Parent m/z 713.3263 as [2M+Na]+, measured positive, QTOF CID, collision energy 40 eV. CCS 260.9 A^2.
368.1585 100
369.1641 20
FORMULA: C18H23N3O4
FRAGMENTS: 368.1585 C18H23N3NaO4+
